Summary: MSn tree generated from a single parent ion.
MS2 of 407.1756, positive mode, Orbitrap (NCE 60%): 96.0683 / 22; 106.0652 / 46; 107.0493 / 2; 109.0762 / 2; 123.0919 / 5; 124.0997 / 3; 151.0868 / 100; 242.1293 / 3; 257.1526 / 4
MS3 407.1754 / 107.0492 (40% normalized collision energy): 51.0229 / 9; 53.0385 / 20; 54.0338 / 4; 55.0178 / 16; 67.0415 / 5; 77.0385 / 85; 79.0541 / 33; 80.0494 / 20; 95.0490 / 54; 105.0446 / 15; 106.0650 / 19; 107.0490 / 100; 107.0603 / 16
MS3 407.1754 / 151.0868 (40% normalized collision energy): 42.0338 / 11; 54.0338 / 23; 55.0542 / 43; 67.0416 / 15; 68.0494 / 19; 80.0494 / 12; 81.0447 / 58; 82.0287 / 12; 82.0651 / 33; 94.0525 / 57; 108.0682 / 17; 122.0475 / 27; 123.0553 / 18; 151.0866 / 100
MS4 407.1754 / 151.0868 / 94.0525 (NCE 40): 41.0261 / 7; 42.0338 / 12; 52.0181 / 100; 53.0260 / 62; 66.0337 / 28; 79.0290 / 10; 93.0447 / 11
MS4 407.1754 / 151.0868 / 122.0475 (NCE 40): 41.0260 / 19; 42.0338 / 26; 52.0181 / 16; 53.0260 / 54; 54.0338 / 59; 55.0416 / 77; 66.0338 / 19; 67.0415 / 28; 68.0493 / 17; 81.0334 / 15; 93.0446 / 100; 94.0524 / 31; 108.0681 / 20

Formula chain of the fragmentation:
C19H27N4O4S+, minus C11H16N2O3S gives C8H11N2O+, minus C3H5O gives C5H6N2+
C19H27N4O4S+, minus C11H16N2O3S gives C8H11N2O+, minus C2H5 gives C6H6N2O+
1. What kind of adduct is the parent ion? [M+H]+
2. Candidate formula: C19H26N4O4S
3. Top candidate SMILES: CCCc1cc(C(=O)Nc2ccc(CS(=O)(=O)N3CCOCC3)cc2)n(C)n1
